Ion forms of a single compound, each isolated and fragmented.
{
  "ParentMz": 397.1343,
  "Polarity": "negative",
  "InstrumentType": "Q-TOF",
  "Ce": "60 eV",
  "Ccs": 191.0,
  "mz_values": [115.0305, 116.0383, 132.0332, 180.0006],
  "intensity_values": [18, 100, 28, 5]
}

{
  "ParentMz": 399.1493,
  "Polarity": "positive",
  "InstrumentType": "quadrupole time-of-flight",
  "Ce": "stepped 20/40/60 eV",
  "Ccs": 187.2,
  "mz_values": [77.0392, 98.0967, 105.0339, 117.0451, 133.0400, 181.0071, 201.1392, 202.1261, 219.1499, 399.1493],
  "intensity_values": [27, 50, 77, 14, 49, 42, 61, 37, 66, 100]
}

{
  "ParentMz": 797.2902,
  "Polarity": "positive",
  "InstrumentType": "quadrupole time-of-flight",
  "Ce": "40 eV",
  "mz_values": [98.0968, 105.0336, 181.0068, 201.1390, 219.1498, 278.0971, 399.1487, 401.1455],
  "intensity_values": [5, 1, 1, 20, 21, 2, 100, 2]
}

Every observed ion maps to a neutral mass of 398.1416 from 397.1343 as [M-H]-; 398.1420 from 399.1493 as [M+H]+; 398.1415 from 797.2902 as [2M+H]+.
Formula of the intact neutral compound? C20H22N4O3S
What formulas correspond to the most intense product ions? from the [2M+H]+ precursor, 399.1487 C20H23N4O3S+; 219.1498 C13H19N2O+; 201.1390 C13H17N2+; 98.0968 C6H12N+
Putative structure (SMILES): O=C(NCC1CCCCN1S(=O)(=O)c1c[nH]c2ncccc12)c1ccccc1
